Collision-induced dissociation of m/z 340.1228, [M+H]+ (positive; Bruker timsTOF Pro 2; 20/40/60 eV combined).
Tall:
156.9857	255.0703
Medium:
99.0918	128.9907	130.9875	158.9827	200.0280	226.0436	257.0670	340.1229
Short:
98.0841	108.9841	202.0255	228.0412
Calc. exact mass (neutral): 339.1150. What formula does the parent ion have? C16H20ClFN3O2+. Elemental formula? C16H19ClFN3O2. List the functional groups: amide; tertiary amine; benzene ring; piperazine; aryl fluoride; aryl chloride. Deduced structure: O=C(CN1CCN(C(=O)c2cc(Cl)ccc2F)CC1)NC1CC1.
